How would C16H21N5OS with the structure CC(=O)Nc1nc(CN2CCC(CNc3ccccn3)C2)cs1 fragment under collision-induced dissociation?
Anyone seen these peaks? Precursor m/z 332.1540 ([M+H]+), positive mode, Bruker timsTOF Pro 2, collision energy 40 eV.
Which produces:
84.0809, 41; 95.0600, 40; 96.0445, 40; 107.0601, 60; 113.0167, 1000; 155.0279, 683; 159.0922, 41; 161.1066, 65; 178.1349, 213; 332.1556, 31
Collision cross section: 175.3
